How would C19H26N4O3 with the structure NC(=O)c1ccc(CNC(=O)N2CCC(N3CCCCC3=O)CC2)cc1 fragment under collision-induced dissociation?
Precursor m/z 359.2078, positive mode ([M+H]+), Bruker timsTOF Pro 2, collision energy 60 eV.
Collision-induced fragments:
30-100%: 100.076 [C5H10NO+], 110.097 [C7H12N+], 138.092 [C8H12NO+]
5-30%: 67.055 [C5H7+], 70.065 [C4H8N+], 82.065 [C5H8N+], 84.081 [C5H10N+], 95.085 [C7H11+], 106.065 [C7H8N+], 153.103 [C8H13N2O+], 166.123 [C10H16NO+], 181.097 [C9H13N2O2+], 209.129 [C11H17N2O2+]
0-5%: 97.089 [C6H11N+], 110.060 [C6H8NO+], 134.060 [C8H8NO+]
Collision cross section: 179.5
